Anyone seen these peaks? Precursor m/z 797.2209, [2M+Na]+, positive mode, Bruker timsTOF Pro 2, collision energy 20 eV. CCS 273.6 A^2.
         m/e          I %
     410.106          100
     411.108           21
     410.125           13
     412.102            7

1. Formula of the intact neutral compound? C20H19ClFN3O2
